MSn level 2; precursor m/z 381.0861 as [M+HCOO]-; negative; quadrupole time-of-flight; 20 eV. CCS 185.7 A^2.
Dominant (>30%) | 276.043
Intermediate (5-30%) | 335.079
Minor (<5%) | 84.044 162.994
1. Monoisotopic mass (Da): 336.0877
2. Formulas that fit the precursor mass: C16H17ClN2O4 (+0.6 ppm), C10H18ClN6O3P (+3.7 ppm), C17H12N4O4 (+6.1 ppm); 94 CHNOPSFCl formulas within 10 ppm
3. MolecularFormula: C16H17ClN2O4
4. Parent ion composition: C17H18ClN2O6-
5. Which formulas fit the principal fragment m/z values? 335.079 C16H16ClN2O4-, 276.043 C14H11ClNO3-
6. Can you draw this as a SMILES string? Clc1ccc2oc(C(=O)N3CCCC(O)(CC(N)=O)C3)cc2c1
